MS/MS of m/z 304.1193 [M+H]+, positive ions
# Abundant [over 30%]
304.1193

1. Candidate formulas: C17H13N5O (0.0 ppm), C13H18FNO6 (+0.7 ppm), C14H14FN5O2 (-3.7 ppm), C8H22ClN5O3S (-3.8 ppm); 18 CHNOPSFCl formulas within 5 ppm
2. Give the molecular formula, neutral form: C17H13N5O
3. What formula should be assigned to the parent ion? C17H14N5O+
4. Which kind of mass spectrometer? Orbitrap ID-X
5. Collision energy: 20% (normalized)
